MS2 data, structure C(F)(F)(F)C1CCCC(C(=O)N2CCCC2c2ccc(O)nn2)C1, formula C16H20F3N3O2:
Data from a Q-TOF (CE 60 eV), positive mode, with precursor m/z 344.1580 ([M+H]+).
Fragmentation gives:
147.056[30]
131.066[15] C7H9F2+
123.043[14] C5H6F3+
111.060[100] C7H8F+
109.045[40] C7H6F+
97.040[25]
94.028[14] C5H4NO+
91.055[14]
